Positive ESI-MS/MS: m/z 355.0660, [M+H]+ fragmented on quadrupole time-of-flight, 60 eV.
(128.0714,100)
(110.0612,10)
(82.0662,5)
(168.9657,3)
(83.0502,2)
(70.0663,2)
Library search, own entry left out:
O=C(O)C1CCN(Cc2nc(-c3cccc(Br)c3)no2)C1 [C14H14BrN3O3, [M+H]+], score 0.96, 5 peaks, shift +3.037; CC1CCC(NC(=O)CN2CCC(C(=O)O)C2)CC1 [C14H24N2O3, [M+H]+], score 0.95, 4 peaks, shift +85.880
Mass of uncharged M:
354.0579
Based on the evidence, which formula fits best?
C15H19BrN2O3
Fragment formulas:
128.0714 C6H10NO2+; 110.0612 C6H8NO+; 82.0662 C5H8N+
Peaks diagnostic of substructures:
70.0663 = pyrrolinium (proline/pyrrolidine immonium)
Any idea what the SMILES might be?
CN(Cc1ccccc1Br)C(=O)CN1CCC(C(=O)O)C1
Compound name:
1-({[(2-bromophenyl)methyl](methyl)carbamoyl}methyl)pyrrolidine-3-carboxylic acid
